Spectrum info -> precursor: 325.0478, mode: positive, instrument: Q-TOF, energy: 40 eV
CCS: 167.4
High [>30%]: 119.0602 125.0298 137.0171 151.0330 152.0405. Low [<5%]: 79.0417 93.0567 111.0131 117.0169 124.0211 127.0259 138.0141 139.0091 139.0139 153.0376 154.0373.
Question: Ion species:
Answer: [M+H]+
Question: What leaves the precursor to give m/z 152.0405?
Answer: C7H6FO2S
Question: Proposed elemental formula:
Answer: C14H13FN2O2S2
Question: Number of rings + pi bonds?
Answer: 9
Question: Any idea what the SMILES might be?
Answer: Cc1ccc(S(=O)(=O)N2CCSc3ccncc32)cc1F
